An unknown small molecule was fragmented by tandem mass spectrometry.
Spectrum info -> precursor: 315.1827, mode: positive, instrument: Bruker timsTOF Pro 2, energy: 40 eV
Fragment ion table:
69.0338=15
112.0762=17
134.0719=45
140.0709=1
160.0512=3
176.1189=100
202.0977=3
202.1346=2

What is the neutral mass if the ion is [M+H]+? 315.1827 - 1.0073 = 314.1754 Da.
Accurate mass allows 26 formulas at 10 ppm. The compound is C17H22N4O2 (+3.7 ppm, 9 rings plus double bonds).
Main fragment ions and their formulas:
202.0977 C11H12N3O+, loss of C6H11NO
176.1189 C10H14N3+, loss of C7H9NO2
134.0719 C7H8N3+, loss of C10H15NO2
112.0762 C6H10NO+, loss of C11H13N3O
69.0338 C4H5O+, loss of C13H18N4O
Observed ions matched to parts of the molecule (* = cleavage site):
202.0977 *C(=O)Nc1nc2ccccc2n1CCC
176.1189 *Nc1nc2ccccc2n1CCC
134.0719 *Nc1nc2ccccc2n1*
112.0762 *C1CC(C)CC(=O)N1
Output: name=(2S,4S)-4-methyl-6-oxo-N-(1-propyl-1H-1,3-benzodiazol-2-yl)piperidine-2-carboxamide; formula=C17H22N4O2; smiles=CCCn1c(NC(=O)C2CC(C)CC(=O)N2)nc2ccccc21
Stereochemistry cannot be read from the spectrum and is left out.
